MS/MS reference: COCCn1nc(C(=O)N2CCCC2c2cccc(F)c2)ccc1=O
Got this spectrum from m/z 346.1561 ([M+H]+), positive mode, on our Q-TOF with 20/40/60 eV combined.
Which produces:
peak_mz           norm. int. (%)    Annotation
314.131           100               C17H17FN3O2+
109.045           57                C7H6F+
149.077           47                C10H10F+
346.157           39                C18H21FN3O3+
134.053           10                C9H7F+
181.061           9                 C8H9N2O3+
123.056           9                 C6H7N2O+
122.048           9
